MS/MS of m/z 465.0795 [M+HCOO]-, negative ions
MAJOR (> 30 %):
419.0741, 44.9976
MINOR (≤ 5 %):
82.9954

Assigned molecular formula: C19H20N2O5S2. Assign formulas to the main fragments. 419.0741 C19H19N2O5S2-. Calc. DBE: 11. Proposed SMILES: O=C(NC1CC2CC1CN2S(=O)(=O)c1ccc2c(c1)OCCO2)c1cccs1. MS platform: Orbitrap ID-X. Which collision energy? NCE 20.
